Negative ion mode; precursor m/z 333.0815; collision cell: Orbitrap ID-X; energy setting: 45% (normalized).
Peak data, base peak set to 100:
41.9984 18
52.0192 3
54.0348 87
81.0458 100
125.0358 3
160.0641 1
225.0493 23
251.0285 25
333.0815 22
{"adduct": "[M-H]-", "neutral_mass": "334.0888", "formula": "C18H14N4OS", "fragments": "251.0285 C14H7N2OS-; 225.0493 C13H9N2S-; 81.0458 C4H5N2-; 41.9984 CNO-", "smiles": "s1c(-c2ccc(NC(=O)c3ccnn3C)cc2)nc2ccccc12"}
